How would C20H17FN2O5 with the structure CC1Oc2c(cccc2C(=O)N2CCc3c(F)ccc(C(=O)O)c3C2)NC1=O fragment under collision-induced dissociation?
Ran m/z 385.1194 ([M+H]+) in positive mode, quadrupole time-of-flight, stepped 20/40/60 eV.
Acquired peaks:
106.0654,2 C7H8N+;119.0498,4;136.0398,7 C7H6NO2+;144.0448,2 C9H6NO+;162.0559,19;172.0397,7 C10H6NO2+;190.0508,100;367.1097,13 C20H16FN2O4+;385.1208,28 C20H18FN2O5+
CCS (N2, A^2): 184.2
